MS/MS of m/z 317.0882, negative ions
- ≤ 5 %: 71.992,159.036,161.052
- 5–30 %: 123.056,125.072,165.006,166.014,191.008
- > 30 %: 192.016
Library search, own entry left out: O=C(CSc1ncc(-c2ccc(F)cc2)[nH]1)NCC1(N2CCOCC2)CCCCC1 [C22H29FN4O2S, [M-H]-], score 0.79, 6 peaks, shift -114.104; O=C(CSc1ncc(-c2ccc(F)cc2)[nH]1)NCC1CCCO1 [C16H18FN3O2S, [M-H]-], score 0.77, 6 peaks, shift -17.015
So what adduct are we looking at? [M-H]-
Which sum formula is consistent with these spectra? C15H15FN4OS
Identify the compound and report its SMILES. OC(CNc1nn2cc(-c3ccc(F)cc3)nc2s1)C1CC1
MS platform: Bruker timsTOF Pro 2
Energy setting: 40 eV
Collision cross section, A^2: 187.5
